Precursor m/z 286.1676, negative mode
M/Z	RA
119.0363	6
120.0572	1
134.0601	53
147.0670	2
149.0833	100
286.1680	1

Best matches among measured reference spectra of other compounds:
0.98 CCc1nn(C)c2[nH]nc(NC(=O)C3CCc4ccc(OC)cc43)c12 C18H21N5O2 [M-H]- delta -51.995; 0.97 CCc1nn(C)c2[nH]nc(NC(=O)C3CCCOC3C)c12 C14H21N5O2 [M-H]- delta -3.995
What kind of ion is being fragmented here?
[M-H]-
Deduce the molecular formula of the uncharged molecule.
C15H21N5O
Identify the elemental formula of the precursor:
C15H20N5O-
Top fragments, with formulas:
149.0833 C7H9N4-; 119.0363 C5H3N4-
Structural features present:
amide; pyrazole
Canonical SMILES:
CCc1nn(C)c2[nH]nc(NC(=O)C3CC4CCC3C4)c12
Identify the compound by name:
N-{4-ethyl-6-methyl-1H,6H-[1,2]diazolo[3,4-c]pyrazol-3-yl}bicyclo[2.2.1]heptane-2-carboxamide
MS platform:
Bruker timsTOF Pro 2
Energy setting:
40 eV
CCS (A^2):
176.6
